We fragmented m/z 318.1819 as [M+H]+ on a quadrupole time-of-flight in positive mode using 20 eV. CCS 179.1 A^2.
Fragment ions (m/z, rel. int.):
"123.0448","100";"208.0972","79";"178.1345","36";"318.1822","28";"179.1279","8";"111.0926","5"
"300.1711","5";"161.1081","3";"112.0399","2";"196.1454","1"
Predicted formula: C17H23N3O3. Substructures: amide; furan; pyrazole. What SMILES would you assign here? Cc1oc(C)cc1C(=O)NC1CCOC1c1c(C)nn(C)c1C. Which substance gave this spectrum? 2,5-dimethyl-N-[(2R,3S)-2-(1,3,5-trimethyl-1H-pyrazol-4-yl)oxolan-3-yl]furan-3-carboxamide.
